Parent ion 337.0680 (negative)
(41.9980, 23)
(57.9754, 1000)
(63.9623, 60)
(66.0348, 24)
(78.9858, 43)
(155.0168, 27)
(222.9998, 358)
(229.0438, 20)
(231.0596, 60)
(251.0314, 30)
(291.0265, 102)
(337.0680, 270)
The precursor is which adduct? [M-H]-
Give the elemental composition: C15H18N2O3S2
Can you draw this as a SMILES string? CCOC(=O)CCCSc1nc2sc3c(c2c(=O)[nH]1)CCC3
MS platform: Orbitrap ID-X, MSn scans merged into one pseudo-MS2
Which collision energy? merged NCE 20/30/40/60
